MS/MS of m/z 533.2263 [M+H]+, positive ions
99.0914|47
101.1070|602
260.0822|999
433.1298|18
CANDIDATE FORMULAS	C29H35F3N2S2 (-0.7 ppm), C29H27F3N6O (-1.5 ppm), C32H34FO4P (+2.2 ppm), C16H35ClFN10O5P (-2.2 ppm); 201 CHNOPSFCl formulas within 5 ppm
FORMULA	C29H27F3N6O
PRECURSOR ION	C29H28F3N6O+
SMILES	Cc1ccc(C(=O)Nc2ccc(CN3CCN(C)CC3)c(C(F)(F)F)c2)cc1C#Cc1cnc2[nH]ncc2c1
INSTRUMENT	Orbitrap ID-X
COLLISION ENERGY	NCE 30%
